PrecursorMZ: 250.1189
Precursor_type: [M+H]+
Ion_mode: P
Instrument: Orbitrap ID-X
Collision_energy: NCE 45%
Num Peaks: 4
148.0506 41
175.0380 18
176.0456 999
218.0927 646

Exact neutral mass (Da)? 249.1113. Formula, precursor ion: C12H16N3O3+. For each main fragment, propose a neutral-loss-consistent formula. 218.0927 C11H12N3O2+, 176.0456 C8H6N3O2+, 148.0506 C7H6N3O+. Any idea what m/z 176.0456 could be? C8H6N3O2+. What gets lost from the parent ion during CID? CH4O (methanol) to 218.0927. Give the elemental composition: C12H15N3O3. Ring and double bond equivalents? 7. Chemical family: Benzimidazoles / 2-benzimidazolylcarbamic acid esters. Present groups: methoxy, carbamate, benzene ring, imidazole. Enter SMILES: CCCOc1ccc2nc(NC(=O)OC)[nH]c2c1. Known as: Oxibendazole.
